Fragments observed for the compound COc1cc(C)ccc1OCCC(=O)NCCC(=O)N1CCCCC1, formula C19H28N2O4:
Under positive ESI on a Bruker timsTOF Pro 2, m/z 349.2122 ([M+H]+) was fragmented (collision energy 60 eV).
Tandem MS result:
strong (>30%): 86.0968 [C5H12N+] 136.0528 [C8H8O2+] 140.1079 [C8H14NO+]
medium (5-30%): 69.0702 [C5H9+] 91.0547 [C7H7+] 112.0765 [C6H10NO+] 123.0810 [C8H11O+] 135.0449 [C8H7O2+] 151.0761 [C9H11O2+]
weak (<5%): 84.0810 [C5H10N+] 112.1129 [C7H14N+] 128.1081 [C7H14NO+] 173.0833 [C11H11NO+] 189.0790 [C11H11NO2+] 193.0869 [C11H13O3+] 204.1028 [C12H14NO2+]
CCS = 188.9
